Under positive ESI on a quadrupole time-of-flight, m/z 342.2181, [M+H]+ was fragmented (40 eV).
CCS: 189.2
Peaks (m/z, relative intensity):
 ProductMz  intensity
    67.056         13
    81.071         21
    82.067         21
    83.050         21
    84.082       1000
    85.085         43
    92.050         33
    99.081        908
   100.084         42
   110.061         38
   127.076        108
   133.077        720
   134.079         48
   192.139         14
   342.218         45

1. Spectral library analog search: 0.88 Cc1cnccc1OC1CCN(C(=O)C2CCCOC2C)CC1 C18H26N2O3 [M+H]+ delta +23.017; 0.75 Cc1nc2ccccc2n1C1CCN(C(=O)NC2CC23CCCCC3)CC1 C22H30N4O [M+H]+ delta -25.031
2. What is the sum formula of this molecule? C20H27N3O2
3. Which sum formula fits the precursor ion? C20H28N3O2+
4. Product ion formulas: 133.077 C8H9N2+; 99.081 C6H11O+; 84.082 C5H10N+
5. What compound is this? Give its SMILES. C1CCOC(C)C1C(=O)N1CCC(n2c(C)nc3ccccc32)CC1
